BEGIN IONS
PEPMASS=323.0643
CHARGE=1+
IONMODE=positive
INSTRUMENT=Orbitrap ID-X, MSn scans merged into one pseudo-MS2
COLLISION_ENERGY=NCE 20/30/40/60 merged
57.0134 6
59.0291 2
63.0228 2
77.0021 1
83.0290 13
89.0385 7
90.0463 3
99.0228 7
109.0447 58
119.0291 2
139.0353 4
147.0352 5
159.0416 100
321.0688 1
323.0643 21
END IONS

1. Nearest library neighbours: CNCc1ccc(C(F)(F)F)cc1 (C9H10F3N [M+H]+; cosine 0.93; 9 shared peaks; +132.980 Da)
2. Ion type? [M+H]+
3. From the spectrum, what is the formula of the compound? C15H9F3N2O3
4. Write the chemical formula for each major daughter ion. 159.0416 C8H6F3+, 109.0447 C7H6F+, 89.0385 C7H5+
5. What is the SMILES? O=c1oc2cccnc2c(=O)n1Cc1cccc(C(F)(F)F)c1
6. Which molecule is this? 3-[3-(trifluoromethyl)benzyl]-2H-pyrido[2,3-e][1,3]oxazine-2,4(3H)-dione
